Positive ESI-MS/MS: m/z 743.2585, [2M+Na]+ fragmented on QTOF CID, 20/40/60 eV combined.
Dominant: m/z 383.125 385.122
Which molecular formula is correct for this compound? C18H21ClN4O2. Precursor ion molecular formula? C36H42Cl2N8NaO4+.
